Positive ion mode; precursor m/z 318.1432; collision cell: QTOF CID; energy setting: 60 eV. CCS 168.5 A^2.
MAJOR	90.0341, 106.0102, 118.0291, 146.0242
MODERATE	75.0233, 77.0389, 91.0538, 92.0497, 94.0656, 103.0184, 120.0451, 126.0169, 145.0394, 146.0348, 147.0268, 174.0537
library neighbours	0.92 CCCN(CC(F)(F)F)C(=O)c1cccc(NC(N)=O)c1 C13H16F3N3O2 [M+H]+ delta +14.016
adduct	[M+H]+
neutral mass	317.1351
candidate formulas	C16H22ClF2NO (+0.4 ppm), C14H18F3N3O2 (+2.6 ppm), C12H23F3NO3P (-2.7 ppm), C9H19N9O2S (-7.3 ppm), C11H19N5O6 (+7.5 ppm); 38 CHNOPSFCl formulas within 10 ppm
formula	C14H18F3N3O2
fragments	146.0242 C8H4NO2+, 118.0291 C7H4NO+, 106.0102 C3H2F2NO+, 90.0341 C6H4N+, 75.0233 C6H3+
groups	amide; urea; benzene ring; trifluoromethyl
smiles	CC(C)CN(CC(F)(F)F)C(=O)c1cccc(NC(N)=O)c1
